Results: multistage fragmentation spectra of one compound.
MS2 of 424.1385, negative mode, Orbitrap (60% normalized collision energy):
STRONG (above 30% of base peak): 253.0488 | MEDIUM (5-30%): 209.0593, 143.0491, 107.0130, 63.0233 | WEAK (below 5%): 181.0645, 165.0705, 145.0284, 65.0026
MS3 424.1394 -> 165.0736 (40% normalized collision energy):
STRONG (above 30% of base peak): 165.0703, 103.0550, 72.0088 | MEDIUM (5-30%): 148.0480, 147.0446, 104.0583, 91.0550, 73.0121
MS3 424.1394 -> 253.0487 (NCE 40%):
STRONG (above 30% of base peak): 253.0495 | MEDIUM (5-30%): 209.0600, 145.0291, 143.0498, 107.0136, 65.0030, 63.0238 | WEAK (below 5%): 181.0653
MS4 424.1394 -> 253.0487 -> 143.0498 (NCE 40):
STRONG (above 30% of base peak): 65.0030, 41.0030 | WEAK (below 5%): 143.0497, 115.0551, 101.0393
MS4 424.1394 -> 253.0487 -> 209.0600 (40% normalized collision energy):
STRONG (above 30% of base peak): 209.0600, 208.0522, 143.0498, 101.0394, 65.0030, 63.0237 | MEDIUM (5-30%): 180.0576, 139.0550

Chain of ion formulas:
C23H22NO7- -(C8H13NO3)-> C15H9O4- -(CO2)-> C14H9O2-
{"adduct": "[M-H]-", "formula": "C23H23NO7", "class": "Flavonoids / Flavones", "smiles": "c1cccc(-c2cc(=O)c3c(O)cc(OCC(=O)NC(CC(C)C)C(=O)O)cc3o2)c1"}
